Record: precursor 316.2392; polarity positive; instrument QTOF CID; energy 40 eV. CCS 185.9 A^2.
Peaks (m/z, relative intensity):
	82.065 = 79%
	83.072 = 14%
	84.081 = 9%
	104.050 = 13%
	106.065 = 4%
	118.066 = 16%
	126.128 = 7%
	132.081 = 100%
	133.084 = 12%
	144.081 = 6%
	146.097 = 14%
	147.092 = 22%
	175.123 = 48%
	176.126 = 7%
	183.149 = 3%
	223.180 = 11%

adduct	[M+H-H2O]+
formula	C19H31N3O2
smiles	CNC(=O)COc1ccccc1CNC1CC(C)(C)NC(C)(C)C1
